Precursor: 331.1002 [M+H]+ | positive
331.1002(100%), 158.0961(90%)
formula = C18H16ClFN2O
fragments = 158.0961 C11H12N+
smiles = c1(F)cccc(Cl)c1C(=O)NCc1ccc2c(c1)cc(C)n2C
instrument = Orbitrap ID-X
collision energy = NCE 15%
